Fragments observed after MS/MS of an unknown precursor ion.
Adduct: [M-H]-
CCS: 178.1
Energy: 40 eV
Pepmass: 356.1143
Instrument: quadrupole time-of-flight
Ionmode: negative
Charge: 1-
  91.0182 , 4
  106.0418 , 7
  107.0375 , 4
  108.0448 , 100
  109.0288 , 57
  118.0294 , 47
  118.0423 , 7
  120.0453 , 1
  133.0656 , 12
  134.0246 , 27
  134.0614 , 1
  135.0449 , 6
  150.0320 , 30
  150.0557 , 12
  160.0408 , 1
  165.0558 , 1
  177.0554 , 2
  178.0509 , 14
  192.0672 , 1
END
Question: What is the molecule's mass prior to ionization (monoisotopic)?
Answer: 357.1212
Question: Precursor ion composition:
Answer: C19H18NO6-
Question: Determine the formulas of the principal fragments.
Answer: 178.0509 C9H8NO3-; 150.0557 C8H8NO2-; 150.0320 C8H6O3-; 134.0246 C7H4NO2-; 133.0656 C9H9O-; 118.0294 C7H4NO-; 109.0288 C6H5O2-; 106.0418 C7H6O-
Question: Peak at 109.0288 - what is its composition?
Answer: C6H5O2-
Question: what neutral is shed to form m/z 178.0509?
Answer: C10H10O3
Question: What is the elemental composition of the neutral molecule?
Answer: C19H19NO6
Question: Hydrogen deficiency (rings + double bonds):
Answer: 11
Question: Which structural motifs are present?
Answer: carboxylic acid, amide, methoxy, benzene ring
Question: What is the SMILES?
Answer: COc1cc(C(=O)O)ccc1CCNC(=O)C1COc2ccccc2O1
